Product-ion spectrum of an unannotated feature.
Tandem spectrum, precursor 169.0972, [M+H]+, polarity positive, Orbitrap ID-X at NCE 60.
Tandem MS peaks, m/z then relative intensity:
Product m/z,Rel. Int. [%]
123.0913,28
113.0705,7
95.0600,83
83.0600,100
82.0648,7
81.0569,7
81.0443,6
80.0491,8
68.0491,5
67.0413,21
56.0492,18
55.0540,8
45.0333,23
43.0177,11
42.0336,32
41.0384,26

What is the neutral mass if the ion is [M+H]+? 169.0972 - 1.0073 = 168.0899 Da.
Only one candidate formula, C8H12N2O2, falls inside +/-5 ppm (+0.3 ppm; RDBE 4).
Major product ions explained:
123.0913 C7H11N2+, loss of formic acid (or H2O + CO) (CH2O2)
95.0600 C5H7N2+, loss of C3H6O2
83.0600 C4H7N2+, loss of C4H6O2
45.0333 C2H5O+, loss of C6H8N2O
41.0384 C3H5+, loss of C5H8N2O2
Structural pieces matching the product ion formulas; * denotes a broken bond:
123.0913 *C(CC)n1ccc(C)n1
95.0600 *C(*)n1ccc(C)n1
83.0600 *n1ccc(C)n1
The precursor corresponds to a C8H12N2O2 species with structure CCC(C(=O)O)n1ccc(C)n1.
